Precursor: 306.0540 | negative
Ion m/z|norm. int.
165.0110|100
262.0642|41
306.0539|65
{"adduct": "[M-H]-", "formula": "C15H14ClNO4", "fragments": "262.0642 C14H13ClNO2-; 165.0110 C9H6ClO-", "groups": "carboxylic acid; amide; benzene ring; pyrrolidine; aryl chloride", "smiles": "O=C(O)C1CCN(C(=O)C2=Cc3cc(Cl)ccc3OC2)C1", "instrument": "Bruker timsTOF Pro 2", "collision_energy": "20 eV", "ccs": "250.7"}
